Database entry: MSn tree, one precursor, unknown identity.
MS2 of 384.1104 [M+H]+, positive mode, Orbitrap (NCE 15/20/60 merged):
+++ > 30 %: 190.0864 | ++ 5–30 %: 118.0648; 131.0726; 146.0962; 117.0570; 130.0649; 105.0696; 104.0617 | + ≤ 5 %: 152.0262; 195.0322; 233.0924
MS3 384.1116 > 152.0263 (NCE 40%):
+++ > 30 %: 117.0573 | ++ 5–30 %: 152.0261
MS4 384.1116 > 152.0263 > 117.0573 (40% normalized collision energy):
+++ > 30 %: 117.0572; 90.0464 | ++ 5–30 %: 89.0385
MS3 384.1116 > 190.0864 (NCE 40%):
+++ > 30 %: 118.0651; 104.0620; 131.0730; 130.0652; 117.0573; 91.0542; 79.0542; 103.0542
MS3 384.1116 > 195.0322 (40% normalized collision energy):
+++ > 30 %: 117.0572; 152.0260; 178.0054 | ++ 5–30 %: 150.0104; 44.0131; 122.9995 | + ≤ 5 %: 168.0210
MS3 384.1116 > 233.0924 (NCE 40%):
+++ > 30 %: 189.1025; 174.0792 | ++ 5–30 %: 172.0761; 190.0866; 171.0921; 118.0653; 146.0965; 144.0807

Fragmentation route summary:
C20H19ClN3O3+ -(C12H12N2O3)-> C8H7ClN+ -(Cl)-> C8H7N+
C20H19ClN3O3+ -(C9H7ClN2O)-> C11H12NO2+
C20H19ClN3O3+ -(C11H11NO2)-> C9H8ClN2O+
C20H19ClN3O3+ -(C8H6ClN)-> C12H13N2O3+
Formula: C20H18ClN3O3
Name: 5-chloro-N-{1-[3-(2-oxo-1,3-oxazolidin-3-yl)phenyl]ethyl}-1H-indole-2-carboxamide
Smiles: CC(NC(=O)c1cc2cc(Cl)ccc2[nH]1)c1cccc(N2CCOC2=O)c1
